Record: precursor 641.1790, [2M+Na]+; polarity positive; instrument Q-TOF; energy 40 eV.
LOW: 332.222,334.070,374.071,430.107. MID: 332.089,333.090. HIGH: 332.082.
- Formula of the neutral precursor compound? C17H15N3OS
